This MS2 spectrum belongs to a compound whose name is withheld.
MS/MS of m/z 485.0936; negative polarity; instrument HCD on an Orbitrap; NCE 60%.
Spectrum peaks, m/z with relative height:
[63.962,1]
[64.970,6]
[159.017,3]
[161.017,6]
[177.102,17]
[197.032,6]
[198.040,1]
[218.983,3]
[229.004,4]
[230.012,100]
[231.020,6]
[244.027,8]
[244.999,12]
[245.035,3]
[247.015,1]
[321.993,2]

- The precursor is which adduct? [M-H]-
- Which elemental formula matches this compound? C20H21F3N4O3S2
- 2D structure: c1c(-c2cc(S(=O)(=O)N3CCN(c4cccc(OC)c4)CC3)c(C)s2)n[nH]c1C(F)(F)F
- Proper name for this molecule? 1-(3-METHOXYPHENYL)-4-({2-METHYL-5-[5-(TRIFLUOROMETHYL)-1H-PYRAZOL-3-YL]THIOPHEN-3-YL}SULFONYL)PIPERAZINE
